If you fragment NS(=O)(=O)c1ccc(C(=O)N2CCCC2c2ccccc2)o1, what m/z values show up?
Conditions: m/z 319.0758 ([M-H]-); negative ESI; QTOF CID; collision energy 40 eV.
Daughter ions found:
mass/charge	77.966	240.104	319.076	184.076	79.981
I(rel)	100	12	11	8	3
ion	NO2S-	C15H14NO2-	C15H15N2O4S-	C12H10NO-	H2NO2S-
